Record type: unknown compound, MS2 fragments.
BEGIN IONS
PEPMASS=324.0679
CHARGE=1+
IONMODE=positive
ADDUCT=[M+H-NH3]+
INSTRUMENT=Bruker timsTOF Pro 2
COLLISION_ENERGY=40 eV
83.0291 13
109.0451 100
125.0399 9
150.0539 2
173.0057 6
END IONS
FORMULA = C13H16F4N2O2S
GROUPS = primary amine; sulfonamide; benzene ring; piperidine; trifluoromethyl; aryl fluoride
SMILES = c1ccc(S(=O)(=O)N2CC(N)CCC2C(F)(F)F)c(F)c1C
